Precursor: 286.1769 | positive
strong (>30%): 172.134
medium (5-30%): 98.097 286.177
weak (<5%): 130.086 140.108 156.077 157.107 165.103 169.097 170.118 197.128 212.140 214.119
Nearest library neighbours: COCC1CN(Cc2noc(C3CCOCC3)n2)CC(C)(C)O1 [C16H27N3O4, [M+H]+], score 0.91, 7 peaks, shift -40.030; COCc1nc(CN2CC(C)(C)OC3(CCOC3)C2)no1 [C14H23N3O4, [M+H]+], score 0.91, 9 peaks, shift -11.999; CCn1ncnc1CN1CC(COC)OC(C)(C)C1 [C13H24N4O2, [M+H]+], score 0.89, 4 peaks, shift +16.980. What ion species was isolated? [M+H]+. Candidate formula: C13H23N3O4. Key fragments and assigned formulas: 197.128 C10H17N2O2+; 172.134 C9H18NO2+; 156.077 C6H10N3O2+; 98.097 C6H12N+. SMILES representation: COCc1nc(CN2CC(COC)OC(C)(C)C2)no1. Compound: 6-(methoxymethyl)-4-{[5-(methoxymethyl)-1,2,4-oxadiazol-3-yl]methyl}-2,2-dimethylmorpholine. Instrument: Bruker timsTOF Pro 2. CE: 20 eV. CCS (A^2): 163.2.
